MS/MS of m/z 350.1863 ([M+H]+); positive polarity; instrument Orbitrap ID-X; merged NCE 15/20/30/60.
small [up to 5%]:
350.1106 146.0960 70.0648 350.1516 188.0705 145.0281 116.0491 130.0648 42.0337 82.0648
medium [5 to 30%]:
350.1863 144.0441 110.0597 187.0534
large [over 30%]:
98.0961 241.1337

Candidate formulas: C21H23N3O2 (0.0 ppm), C14H23N9S (-2.0 ppm), C16H24ClN7 (+2.4 ppm); 20 CHNOPSFCl formulas within 5 ppm
State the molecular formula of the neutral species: C21H23N3O2
Structure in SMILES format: O=C(c1cc2ccccc2[nH]1)N1CCC(COc2ccnc(C)c2)CC1
